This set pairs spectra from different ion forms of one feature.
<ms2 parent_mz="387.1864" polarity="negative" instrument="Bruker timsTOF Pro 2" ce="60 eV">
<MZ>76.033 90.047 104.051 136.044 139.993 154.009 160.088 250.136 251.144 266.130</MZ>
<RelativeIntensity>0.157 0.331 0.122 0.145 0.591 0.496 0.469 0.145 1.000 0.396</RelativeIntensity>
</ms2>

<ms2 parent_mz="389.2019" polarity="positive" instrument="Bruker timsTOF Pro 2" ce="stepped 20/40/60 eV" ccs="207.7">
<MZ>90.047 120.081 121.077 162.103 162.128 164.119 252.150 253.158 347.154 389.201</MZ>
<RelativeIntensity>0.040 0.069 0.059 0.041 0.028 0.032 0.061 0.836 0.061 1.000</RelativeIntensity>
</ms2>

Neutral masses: 388.1937 from 387.1864 as [M-H]-; 388.1946 from 389.2019 as [M+H]+.
Question: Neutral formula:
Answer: C20H28N4O2S
Question: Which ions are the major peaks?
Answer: from the [M+H]+ precursor, 347.154 C17H23N4O2S+; 252.150 C16H18N3+; 162.103 C9H12N3+; 121.077 C7H9N2+; 90.047 C7H6+
Question: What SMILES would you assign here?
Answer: Cc1nc2c(c(NCc3ccc(S(=O)(=O)N(C)C(C)C)cc3)n1)CCCC2
